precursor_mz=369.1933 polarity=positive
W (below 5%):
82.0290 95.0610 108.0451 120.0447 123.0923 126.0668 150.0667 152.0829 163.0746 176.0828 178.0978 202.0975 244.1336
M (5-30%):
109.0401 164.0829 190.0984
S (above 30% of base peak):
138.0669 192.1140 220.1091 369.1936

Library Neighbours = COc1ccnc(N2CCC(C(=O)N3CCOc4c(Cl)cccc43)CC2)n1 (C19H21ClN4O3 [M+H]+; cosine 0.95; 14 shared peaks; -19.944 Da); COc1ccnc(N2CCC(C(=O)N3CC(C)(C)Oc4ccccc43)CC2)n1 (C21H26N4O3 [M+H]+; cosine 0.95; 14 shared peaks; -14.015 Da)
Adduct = [M+H]+
Neutral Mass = 368.1848
Candidate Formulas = C17H25FN4O4 (+0.1 ppm), C11H26FN8O3P (+2.9 ppm), C20H24N4O3 (+3.2 ppm), C18H34Cl2O3 (-6.7 ppm); 57 CHNOPSFCl formulas within 10 ppm
Formula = C20H24N4O3
Fragments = 220.1091 C11H14N3O2+; 192.1140 C10H14N3O+; 190.0984 C10H12N3O+; 176.0828 C9H10N3O+; 164.0829 C8H10N3O+; 138.0669 C6H8N3O+; 109.0401 C5H5N2O+
Groups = amide, methoxy, benzene ring, piperidine, pyrimidine
Smiles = COc1ccnc(N2CCC(C(=O)N3c4ccccc4OCC3C)CC2)n1
Instrument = Bruker timsTOF Pro 2
Collision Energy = 20/40/60 eV combined
Ccs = 189.5
